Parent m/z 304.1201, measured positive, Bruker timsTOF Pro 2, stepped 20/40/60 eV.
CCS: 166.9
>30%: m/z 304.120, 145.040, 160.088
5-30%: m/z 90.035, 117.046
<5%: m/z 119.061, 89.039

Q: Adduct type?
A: [M+H]+
Q: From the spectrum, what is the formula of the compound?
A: C17H13N5O
Q: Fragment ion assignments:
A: 160.088 C9H10N3+, 145.040 C8H5N2O+, 117.046 C7H5N2+
Q: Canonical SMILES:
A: c12nc3ccccc3n1CCN2C(=O)c1n[nH]c2ccccc12
